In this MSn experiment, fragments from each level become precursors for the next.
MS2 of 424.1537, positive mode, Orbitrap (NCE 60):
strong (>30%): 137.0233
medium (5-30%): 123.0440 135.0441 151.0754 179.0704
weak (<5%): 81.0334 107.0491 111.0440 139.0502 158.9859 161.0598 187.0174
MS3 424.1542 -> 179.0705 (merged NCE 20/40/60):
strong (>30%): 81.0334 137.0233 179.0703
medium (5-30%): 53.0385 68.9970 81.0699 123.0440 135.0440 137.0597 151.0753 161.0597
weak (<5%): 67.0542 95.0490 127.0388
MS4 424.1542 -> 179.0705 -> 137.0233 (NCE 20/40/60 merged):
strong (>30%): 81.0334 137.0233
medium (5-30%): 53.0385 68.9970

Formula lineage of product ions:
C19H26N3O6S+ -(C9H15N3O3S)-> C10H11O3+ -(C3H6)-> C7H5O3+
adduct: [M+H]+
formula: C19H25N3O6S
smiles: CCCOc1ccc(C(=O)NS(=O)(=O)c2cnn3c2OCCC3)c(OCCC)c1
